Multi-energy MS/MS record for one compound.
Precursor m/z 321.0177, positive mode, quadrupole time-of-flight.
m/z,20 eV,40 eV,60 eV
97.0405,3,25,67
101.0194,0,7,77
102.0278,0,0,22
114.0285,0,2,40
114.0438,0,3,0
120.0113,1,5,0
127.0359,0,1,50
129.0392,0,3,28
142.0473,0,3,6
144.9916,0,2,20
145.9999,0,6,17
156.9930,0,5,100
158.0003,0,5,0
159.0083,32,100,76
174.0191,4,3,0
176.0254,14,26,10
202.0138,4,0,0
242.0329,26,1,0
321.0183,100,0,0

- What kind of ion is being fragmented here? [M+H]+
- Best-fit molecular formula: C11H10F2N2O3S2
- Give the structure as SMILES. CS(=O)(=O)Cc1noc(CSc2ccc(F)c(F)c2)n1
